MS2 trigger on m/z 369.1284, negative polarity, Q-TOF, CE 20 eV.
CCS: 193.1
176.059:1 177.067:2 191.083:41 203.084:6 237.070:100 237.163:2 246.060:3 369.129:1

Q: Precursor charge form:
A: [M-H]-
Q: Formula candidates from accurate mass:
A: C20H22N2O3S (+1.5 ppm), C22H20F2O3 (-6.4 ppm), C14H27ClN2O5S (+7.4 ppm), C13H27N2O6PS (+7.9 ppm), C17H32Cl2S2 (+9.3 ppm); 104 CHNOPSFCl formulas within 10 ppm
Q: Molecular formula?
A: C20H22N2O3S
Q: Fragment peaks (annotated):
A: 237.070 C11H13N2O2S-; 203.084 C11H11N2O2-; 191.083 C10H11N2O2-
Q: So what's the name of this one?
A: N-(4-methoxyphenyl)-3-[2-(3-methylphenyl)acetyl]-1,3-thiazolidine-4-carboxamide
Q: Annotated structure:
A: COc1ccc(NC(=O)C2CSCN2C(=O)Cc2cccc(C)c2)cc1
